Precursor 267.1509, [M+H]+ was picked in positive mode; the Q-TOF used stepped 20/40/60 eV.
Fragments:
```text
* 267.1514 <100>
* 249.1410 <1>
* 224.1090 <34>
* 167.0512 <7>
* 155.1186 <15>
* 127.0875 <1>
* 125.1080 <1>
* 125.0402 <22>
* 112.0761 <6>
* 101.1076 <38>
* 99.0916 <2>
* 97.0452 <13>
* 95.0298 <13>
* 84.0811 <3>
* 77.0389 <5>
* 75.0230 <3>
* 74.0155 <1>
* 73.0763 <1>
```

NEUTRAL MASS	266.1431
DIAGNOSTIC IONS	77.0389 = phenyl
FORMULA	C14H19FN2O2
RDBE	6
GROUPS	amide; secondary amine; benzene ring; aryl fluoride
SMILES	O=C(CCOc1ccccc1F)N1CCCNCC1
